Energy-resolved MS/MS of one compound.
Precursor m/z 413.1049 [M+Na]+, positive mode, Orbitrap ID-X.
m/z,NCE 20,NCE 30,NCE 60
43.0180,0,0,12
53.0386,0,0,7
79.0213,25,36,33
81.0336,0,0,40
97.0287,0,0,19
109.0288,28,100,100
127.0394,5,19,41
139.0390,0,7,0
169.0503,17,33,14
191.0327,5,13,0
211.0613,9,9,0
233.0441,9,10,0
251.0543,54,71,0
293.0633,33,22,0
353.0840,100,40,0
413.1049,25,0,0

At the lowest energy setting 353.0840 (C14H18NaO9+) is the base peak; at the highest, 109.0288 (C6H5O2+) is.
Question: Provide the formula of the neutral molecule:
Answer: C16H22O11
Question: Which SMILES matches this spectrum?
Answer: CC(=O)OCC1OC(OC(C)=O)C(OC(C)=O)C(OC(C)=O)C1OC(C)=O
Question: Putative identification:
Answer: beta-D-Glucose pentaacetate
Question: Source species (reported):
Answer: Wendlandia tinctoria
